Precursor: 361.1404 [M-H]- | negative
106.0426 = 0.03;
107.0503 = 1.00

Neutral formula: C16H24F2N2O3S. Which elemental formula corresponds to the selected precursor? C16H23F2N2O3S-. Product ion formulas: 107.0503 C7H7O-. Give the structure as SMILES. CN(C1CCCCC1)S(=O)(=O)NCCc1ccccc1OC(F)F. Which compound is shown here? N-({2-[2-(difluoromethoxy)phenyl]ethyl}sulfamoyl)-N-methylcyclohexanamine. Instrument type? Bruker timsTOF Pro 2. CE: 60 eV. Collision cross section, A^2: 177.7.
